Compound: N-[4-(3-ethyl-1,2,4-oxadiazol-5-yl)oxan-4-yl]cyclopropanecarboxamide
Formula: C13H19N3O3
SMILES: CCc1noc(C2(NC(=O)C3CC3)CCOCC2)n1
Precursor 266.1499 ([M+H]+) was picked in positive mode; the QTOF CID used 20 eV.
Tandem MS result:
69.033 744 C4H5O+
82.065 68 C5H8N+
86.060 108 C4H8NO+
100.076 794 C5H10NO+
111.045 23 C6H7O2+
123.055 167 C6H7N2O+
150.093 65 C9H12NO+
151.087 339 C8H11N2O+
168.103 366 C9H14NO2+
181.098 999 C9H13N2O2+
198.125 230 C9H16N3O2+
266.150 556 C13H20N3O3+
